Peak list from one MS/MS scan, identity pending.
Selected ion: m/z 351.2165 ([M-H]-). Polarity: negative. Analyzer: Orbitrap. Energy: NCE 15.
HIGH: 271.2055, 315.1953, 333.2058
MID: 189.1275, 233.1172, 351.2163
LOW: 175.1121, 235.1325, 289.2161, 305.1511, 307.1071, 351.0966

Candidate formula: C20H32O5. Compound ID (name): Prostaglandin E2. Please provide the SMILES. CCCCCC(O)C=CC1C(O)CC(=O)C1CC=CCCCC(=O)O. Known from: Larix sibirica, Populus candicans, Populus balsamifera, among others.
